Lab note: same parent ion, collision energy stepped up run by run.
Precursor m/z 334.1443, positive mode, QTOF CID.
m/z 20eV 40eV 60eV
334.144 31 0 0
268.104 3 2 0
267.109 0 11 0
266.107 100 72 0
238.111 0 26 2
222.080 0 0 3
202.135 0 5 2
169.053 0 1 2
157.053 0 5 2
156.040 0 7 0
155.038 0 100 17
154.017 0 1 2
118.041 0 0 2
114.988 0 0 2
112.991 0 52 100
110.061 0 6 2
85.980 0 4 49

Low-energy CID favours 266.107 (C13H17ClN3O+), whereas high-energy CID favours 112.991 (C4H2ClN2+).
- Precursor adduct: [M+H]+
- MS2 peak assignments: 266.107 C13H17ClN3O+; 238.111 C12H17ClN3+; 155.038 C7H8ClN2+; 112.991 C4H2ClN2+
- what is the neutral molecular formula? C16H20ClN5O
- Annotated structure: CC(C)c1ncc(Cl)c(C(=O)N2CCCC2Cn2cccn2)n1
